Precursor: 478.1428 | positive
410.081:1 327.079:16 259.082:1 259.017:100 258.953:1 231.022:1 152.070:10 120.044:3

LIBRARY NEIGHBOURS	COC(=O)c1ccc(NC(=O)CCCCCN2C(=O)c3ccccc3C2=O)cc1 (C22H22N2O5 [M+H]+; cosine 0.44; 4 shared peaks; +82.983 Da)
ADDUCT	[M+H]+
NEUTRAL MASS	477.1358
FORMULA	C25H23N3O5S
SMILES	S(CC(=O)Nc1ccccc1C(=O)OC)c1nc2c(oc3ccccc32)c(=O)n1C1CCCC1
INSTRUMENT	Orbitrap ID-X
COLLISION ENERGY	NCE 20%
